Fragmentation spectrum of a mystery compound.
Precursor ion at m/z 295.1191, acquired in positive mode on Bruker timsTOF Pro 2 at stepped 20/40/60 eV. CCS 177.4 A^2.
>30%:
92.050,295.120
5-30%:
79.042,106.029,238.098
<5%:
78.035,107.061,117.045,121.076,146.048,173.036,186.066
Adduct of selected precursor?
[M+H]+
Peak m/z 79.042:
C5H5N+
Which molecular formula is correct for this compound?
C16H14N4O2
Count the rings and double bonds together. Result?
12
Which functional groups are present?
amide, pyridine
SMILES:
CN(Cc1cccnc1)C(=O)c1cc(-c2cccnc2)on1
